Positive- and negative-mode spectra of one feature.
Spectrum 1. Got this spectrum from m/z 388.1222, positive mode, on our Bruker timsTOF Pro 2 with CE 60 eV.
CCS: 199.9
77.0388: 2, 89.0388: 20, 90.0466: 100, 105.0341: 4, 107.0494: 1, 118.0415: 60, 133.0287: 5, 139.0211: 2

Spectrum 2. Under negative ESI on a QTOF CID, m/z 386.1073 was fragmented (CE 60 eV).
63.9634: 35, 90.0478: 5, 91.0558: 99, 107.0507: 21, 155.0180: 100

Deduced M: 387.1149 from 388.1222 as [M+H]+, 387.1146 from 386.1073 as [M-H]-.
Deduce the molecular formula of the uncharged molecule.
C20H21NO5S
Main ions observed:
from the [M-H]- precursor, 155.0180 C7H7O2S-; 107.0507 C7H7O-; 91.0558 C7H7-; 90.0478 C7H6-; 63.9634 O2S-
Known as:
(2R)-1-{4-[(4-methylbenzenesulfonyl)methyl]benzoyl}pyrrolidine-2-carboxylic acid
Translate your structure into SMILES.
Cc1ccc(S(=O)(=O)Cc2ccc(C(=O)N3CCCC3C(=O)O)cc2)cc1
